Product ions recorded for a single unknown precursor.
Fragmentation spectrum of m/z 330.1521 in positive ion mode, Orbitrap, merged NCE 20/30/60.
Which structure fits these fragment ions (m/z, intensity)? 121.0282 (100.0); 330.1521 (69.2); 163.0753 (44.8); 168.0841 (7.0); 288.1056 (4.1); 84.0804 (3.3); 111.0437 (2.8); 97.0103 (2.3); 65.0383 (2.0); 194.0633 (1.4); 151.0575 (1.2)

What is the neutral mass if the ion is [M+H]+? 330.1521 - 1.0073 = 329.1448 Da.
formula_candidates=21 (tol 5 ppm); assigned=C19H23NO2S; error=-0.4 ppm; rdbe=9
MS2 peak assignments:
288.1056 C16H18NO2S+, loss of propene (C3H6)
168.0841 C9H14NS+, loss of C10H10O2
163.0753 C10H11O2+, loss of C9H13NS
121.0282 C7H5O2+, loss of C12H19NS
84.0804 C5H10N+, loss of C14H14O2S; tetrahydropyridinium (piperidine type)
Substructure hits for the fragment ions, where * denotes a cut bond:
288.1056 *Oc1ccc(C(=O)N2CCC(c3ccsc3)CC2)cc1
168.0841 *N1CCC(c2ccsc2)CC1
163.0753 *C(=O)c1ccc(OC(C)C)cc1
121.0282 *Oc1ccc(C(*)=O)cc1
Identified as CC(C)Oc1ccc(C(=O)N2CCC(c3ccsc3)CC2)cc1 (molecular formula C19H23NO2S).
